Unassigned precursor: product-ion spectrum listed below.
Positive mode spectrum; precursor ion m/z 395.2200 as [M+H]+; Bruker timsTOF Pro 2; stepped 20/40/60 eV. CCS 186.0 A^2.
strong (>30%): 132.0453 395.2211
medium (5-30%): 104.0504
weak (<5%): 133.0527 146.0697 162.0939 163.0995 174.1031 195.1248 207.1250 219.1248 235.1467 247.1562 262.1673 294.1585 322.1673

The [M+H]+ assignment implies a neutral mass of 395.2200 - 1.0073 = 394.2127 Da.
Neutral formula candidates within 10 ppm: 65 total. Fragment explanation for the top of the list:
C19H31N4O3P -1.7 ppm, 97%
C20H31ClN4O2 -2.1 ppm, 97%
C12H28FN10O2P +2.3 ppm, 97%
C21H26N6O2 +2.5 ppm, 99%
C20H30N2O6 +5.9 ppm, 97%
Result: C21H26N6O2 explains the most MS/MS signal at +2.5 ppm, RDBE 12.
Working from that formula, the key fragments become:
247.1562 C13H19N4O+, loss of C8H8N2O
132.0453 C8H6NO+, loss of C13H21N5O
104.0504 C7H6N+, loss of C14H21N5O2
Bond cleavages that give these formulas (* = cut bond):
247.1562 *C1CCN(c2nc(C(=O)N(C)C)nc(C)c2C)C1
132.0453 *Cc1cc2ncccc2o1
Our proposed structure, Cc1nc(C(=O)N(C)C)nc(N2CCC(NCc3cc4ncccc4o3)C2)c1C, matches the formula C21H26N6O2.
